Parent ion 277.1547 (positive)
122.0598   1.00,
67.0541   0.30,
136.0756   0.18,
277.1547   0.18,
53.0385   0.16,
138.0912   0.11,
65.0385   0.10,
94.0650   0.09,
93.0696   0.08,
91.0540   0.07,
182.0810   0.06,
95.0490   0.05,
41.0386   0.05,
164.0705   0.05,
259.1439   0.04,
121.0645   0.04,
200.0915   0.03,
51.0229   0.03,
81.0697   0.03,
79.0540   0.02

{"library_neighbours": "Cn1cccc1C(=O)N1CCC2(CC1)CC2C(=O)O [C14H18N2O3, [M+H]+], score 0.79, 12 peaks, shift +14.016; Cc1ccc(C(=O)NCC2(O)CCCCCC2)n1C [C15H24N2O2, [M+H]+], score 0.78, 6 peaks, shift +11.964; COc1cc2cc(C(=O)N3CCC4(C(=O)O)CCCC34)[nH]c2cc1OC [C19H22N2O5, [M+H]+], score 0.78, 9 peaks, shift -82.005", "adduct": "[M+H]+", "neutral_mass": "276.1474", "formula": "C15H20N2O3", "rdbe": "7", "smiles": "Cc1cc(C(=O)N2CCC3(CC2)CC3C(=O)O)c(C)[nH]1", "instrument": "Orbitrap ID-X, MSn scans merged into one pseudo-MS2", "collision_energy": "stepped or merged NCE 20/30/40/60"}
